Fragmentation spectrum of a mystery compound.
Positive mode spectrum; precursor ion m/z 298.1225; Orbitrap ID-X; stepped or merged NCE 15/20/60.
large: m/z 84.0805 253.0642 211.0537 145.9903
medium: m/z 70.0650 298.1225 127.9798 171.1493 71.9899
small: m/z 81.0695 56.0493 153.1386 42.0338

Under [M+H]+, neutral M equals 298.1225 - 1.0073 = 297.1152 Da.
Even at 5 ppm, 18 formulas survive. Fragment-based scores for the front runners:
C13H16F5NO +0.1 ppm, 81%
C11H13F2N7O +0.9 ppm, 81%
C13H19N3O3S +1.7 ppm, 100%
C12H21ClFNO4 +3.1 ppm, 81%
C13H19N3O3S accounts for m/z 127.9798 as C4H2NO2S+, something the runner-up C13H16F5NO cannot do.
Assigned: C13H19N3O3S; ppm error +1.7; rings + double bonds 6.
Peak-by-peak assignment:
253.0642 C11H13N2O3S+, loss of dimethylamine or ethylamine (C2H7N)
211.0537 C9H11N2O2S+, loss of C4H9NO
127.9798 C4H2NO2S+, loss of C9H18N2O
84.0805 C5H10N+, loss of C8H10N2O3S; tetrahydropyridinium (piperidine type)
70.0650 C4H8N+, loss of C9H12N2O3S
Candidate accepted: CCNC(=O)CC1CCCCN1C(=O)c1csc(=O)[nH]1, C13H19N3O3S.
